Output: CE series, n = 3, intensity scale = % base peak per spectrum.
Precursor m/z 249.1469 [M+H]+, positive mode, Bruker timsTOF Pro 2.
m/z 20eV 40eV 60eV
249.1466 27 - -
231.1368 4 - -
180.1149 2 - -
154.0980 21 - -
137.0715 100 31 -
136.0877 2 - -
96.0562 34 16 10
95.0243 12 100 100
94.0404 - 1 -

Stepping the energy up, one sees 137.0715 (C7H9N2O+) lose its lead to 95.0243 (C4H3N2O+).
{"fragments": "154.0980 C7H12N3O+, 137.0715 C7H9N2O+, 96.0562 C4H6N3+, 95.0243 C4H3N2O+", "formula": "C11H16N6O", "smiles": "C(C)(NC(=O)c1ccn(C(C)C)n1)c1nc[nH]n1"}
